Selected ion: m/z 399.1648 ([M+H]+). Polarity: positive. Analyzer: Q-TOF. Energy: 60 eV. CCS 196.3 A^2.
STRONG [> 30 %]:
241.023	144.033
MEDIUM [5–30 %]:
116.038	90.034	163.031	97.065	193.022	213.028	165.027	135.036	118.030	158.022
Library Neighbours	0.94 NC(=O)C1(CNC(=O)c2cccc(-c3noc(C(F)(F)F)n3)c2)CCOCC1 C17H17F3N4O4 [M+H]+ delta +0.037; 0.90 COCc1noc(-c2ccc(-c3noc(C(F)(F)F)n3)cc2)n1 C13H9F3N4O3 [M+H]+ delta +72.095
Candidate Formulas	C21H29ClFO2P (-0.6 ppm), C18H21F3N4O3 (+2.4 ppm), C14H20F2N10S (+3.5 ppm), C14H28Cl2N6O3 (-6.2 ppm), C26H23ClN2 (+6.4 ppm); 128 CHNOPSFCl formulas within 10 ppm
Formula	C18H21F3N4O3
Fragments	241.023 C10H4F3N2O2+, 97.065 C6H9O+
Groups	amide; tertiary amine; benzene ring; trifluoromethyl
Smiles	CN(C)C1(CNC(=O)c2cccc(-c3noc(C(F)(F)F)n3)c2)CCOCC1
Name	N-{[4-(dimethylamino)oxan-4-yl]methyl}-3-[5-(trifluoromethyl)-1,2,4-oxadiazol-3-yl]benzamide
